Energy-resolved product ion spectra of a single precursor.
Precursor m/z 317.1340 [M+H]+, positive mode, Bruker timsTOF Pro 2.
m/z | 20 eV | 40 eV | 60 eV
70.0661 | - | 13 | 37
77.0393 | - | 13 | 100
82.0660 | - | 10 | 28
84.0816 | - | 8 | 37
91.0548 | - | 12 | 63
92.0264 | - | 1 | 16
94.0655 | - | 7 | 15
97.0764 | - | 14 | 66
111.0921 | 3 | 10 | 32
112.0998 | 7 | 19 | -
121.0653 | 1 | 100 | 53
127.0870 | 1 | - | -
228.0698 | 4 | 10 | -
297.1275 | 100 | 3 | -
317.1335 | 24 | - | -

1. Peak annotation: 297.1275 C14H21N2O3S+; 228.0698 C10H14NO3S+; 121.0653 C8H9O+; 112.0998 C6H12N2+; 111.0921 C6H11N2+; 97.0764 C5H9N2+; 94.0655 C6H8N+; 91.0548 C7H7+
2. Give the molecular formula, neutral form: C14H21FN2O3S
3. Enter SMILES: CCOc1cccc(S(=O)(=O)N2CCNCC(C)(F)C2)c1
